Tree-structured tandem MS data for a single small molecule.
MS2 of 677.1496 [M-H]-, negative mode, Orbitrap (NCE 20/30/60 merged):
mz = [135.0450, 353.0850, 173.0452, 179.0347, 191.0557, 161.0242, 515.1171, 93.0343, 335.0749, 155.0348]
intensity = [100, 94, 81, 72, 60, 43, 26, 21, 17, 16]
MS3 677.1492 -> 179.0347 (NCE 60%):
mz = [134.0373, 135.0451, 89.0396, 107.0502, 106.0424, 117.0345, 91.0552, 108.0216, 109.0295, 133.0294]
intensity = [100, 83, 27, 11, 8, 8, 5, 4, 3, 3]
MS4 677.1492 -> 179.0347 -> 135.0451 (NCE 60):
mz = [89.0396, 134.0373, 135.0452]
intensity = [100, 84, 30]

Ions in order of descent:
C34H29O15- -(C25H22O11)-> C9H7O4- -(CO2)-> C8H7O2-
1. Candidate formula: C34H30O15
2. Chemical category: Organic oxygen compounds > Organooxygen compounds > Alcohols and polyols
3. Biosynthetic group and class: Shikimates and Phenylpropanoids / Phenylpropanoids (C6-C3) / Cinnamic acids and derivatives
4. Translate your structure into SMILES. O=C(C=Cc1ccc(O)c(O)c1)OC1CC(O)(C(=O)O)CC(OC(=O)C=Cc2ccc(O)c(O)c2)C1OC(=O)C=Cc1ccc(O)c(O)c1
5. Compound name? 3,4,5-tricaffeoylquinic acid
6. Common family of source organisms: Asteraceae
